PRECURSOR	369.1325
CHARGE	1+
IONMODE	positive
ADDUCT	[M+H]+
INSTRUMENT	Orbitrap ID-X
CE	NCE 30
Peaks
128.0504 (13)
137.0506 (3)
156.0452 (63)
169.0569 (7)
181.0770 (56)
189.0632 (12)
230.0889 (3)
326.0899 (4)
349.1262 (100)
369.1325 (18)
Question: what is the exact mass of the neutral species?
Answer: 368.1260
Question: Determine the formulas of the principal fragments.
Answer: 349.1262 C17H16F3N4O+, 326.0899 C15H12F4N3O+, 189.0632 C8H8F3N2+, 181.0770 C9H10FN2O+, 169.0569 C8H7F2N2+
Question: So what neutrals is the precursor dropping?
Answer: FH (hydrogen fluoride) to 349.1262
Question: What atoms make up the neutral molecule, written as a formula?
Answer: C17H16F4N4O
Question: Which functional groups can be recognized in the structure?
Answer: amide, aniline nitrogen, pyridine, piperazine, trifluoromethyl, aryl fluoride
Question: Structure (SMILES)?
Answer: Cc1cnc(C(=O)N2CCN(c3ccc(C(F)(F)F)cn3)CC2)c(F)c1
